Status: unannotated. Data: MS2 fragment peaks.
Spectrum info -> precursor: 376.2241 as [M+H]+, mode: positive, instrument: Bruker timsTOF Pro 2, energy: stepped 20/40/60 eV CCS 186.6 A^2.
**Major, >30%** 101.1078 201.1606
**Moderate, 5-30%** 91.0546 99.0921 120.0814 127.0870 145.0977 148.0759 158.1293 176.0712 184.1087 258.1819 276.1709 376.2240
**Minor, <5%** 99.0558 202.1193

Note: [M+H]+ assumed; M = 376.2241 - 1.0073 = 375.2168 Da.
Against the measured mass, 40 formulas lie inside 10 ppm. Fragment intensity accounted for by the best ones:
C20H29N3O4 +2.7 ppm, 100%
C14H30N7O3P +5.5 ppm, 96%
C13H26FN9O3 +6.8 ppm, 96%
C16H25N9O2 +9.9 ppm, 94%
C20H29N3O4 accounts for the largest share of fragment intensity and is selected (+2.7 ppm, RDBE 8).
Fragment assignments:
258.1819 C12H24N3O3+, loss of C8H6O
201.1606 C10H21N2O2+, loss of C10H9NO2
127.0870 C6H11N2O+, loss of C14H19NO3
101.1078 C5H13N2+, loss of C15H17NO4
91.0546 C7H7+, loss of C13H23N3O4; benzyl/tropylium
Fragment-to-structure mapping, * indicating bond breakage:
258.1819 *NCC(=O)N1CCCN(C(=O)OCC(C)C)CC1
201.1606 *N1CCCN(C(=O)OCC(C)C)CC1
101.1078 *N1CCCN(*)CC1
91.0546 *Cc1ccccc1
We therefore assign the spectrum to CC(C)COC(=O)N1CCCN(C(=O)CNC(=O)Cc2ccccc2)CC1, a compound of formula C20H29N3O4.
